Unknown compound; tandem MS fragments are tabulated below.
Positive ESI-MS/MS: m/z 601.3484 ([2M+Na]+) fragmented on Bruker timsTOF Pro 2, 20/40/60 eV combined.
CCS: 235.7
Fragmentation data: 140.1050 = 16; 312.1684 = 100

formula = C16H23N3O2
smiles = CCN(CC(C)(C)O)C(=O)NC(C)c1cccc(C#N)c1
